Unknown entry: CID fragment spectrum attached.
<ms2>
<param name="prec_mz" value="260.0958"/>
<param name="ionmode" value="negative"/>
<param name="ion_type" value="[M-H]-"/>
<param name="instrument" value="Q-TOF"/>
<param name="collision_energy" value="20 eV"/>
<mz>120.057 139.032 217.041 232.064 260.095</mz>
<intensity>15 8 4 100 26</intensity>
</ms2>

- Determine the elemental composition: C12H12FN5O
- Structure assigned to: 5-fluoro-N-[1-(4H-1,2,4-triazol-3-yl)cyclobutyl]pyridine-3-carboxamide
- What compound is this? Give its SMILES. O=C(NC1(c2nnc[nH]2)CCC1)c1cncc(F)c1
